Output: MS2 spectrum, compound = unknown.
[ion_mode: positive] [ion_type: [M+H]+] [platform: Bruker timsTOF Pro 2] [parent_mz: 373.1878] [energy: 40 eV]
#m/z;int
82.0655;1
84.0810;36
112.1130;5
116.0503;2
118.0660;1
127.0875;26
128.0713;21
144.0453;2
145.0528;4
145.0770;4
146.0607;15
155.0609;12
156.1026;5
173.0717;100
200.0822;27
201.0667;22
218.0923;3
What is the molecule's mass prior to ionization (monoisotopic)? 372.1798. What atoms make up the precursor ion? C19H25N4O4+. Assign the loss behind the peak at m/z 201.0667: C8H16N2O2. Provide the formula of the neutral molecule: C19H24N4O4. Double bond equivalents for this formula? 10. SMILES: CCOC(=O)N1CCC(NC(=O)Cc2nn(C)c(=O)c3ccccc23)CC1.
